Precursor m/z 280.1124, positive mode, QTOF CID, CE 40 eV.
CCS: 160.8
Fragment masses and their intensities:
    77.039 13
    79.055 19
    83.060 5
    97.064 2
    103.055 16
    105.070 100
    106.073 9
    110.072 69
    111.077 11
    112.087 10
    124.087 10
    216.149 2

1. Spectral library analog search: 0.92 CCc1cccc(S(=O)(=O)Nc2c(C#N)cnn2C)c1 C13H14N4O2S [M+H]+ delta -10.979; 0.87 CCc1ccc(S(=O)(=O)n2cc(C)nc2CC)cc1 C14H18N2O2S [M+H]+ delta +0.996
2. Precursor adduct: [M+H]+
3. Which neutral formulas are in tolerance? C8H12F3N7O (-1.5 ppm), C11H22NO3PS (-2.4 ppm), C12H22ClNO2S (-3.1 ppm), C13H17N3O2S (+3.5 ppm); 25 CHNOPSFCl formulas within 10 ppm
4. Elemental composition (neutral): C13H17N3O2S
5. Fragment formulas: 110.072 C5H8N3+, 105.070 C8H9+, 103.055 C8H7+, 79.055 C6H7+, 77.039 C6H5+
6. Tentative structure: Cc1cc(NS(=O)(=O)CCc2ccccc2)n(C)n1
